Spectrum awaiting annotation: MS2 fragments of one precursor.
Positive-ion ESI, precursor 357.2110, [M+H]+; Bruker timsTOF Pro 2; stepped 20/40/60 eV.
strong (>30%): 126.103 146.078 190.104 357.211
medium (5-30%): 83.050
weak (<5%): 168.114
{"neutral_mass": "356.2024", "precursor_ion": "C17H27F2N4O2+", "fragments": "168.114 C8H14N3O+; 146.078 C7H10F2N+; 126.103 C6H12N3+; 83.050 C5H7O+", "formula": "C17H26F2N4O2", "rdbe": "6", "groups": "amide, tertiary amine, piperidine", "smiles": "CC(=O)N1CCCC(c2noc(CC3CCN(CC(F)F)CC3)n2)C1"}
